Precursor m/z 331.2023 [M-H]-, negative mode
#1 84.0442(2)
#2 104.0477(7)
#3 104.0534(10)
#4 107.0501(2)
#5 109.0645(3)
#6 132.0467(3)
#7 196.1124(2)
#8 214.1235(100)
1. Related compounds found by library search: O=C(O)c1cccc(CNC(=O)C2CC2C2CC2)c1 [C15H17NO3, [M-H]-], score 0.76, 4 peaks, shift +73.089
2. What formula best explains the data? C19H28N2O3
3. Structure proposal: O=C(CC1(N2CCOCC2)CCCC1)NC(CO)c1ccccc1
4. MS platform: Bruker timsTOF Pro 2
5. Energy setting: 40 eV
6. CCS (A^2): 183.7
